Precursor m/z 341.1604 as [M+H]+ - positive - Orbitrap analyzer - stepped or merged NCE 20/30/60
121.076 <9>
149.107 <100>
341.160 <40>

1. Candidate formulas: C14H24F3N2O2P (+1.1 ppm), C18H20N4O3 (-1.2 ppm), C13H21ClN8O (+1.3 ppm); 26 CHNOPSFCl formulas within 5 ppm
2. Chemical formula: C18H20N4O3
3. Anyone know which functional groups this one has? amide; benzene ring; pyrazole
4. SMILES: C(NC(=O)Cn1c(=O)oc2ccccc21)c1nn(C)c2c1CCCC2
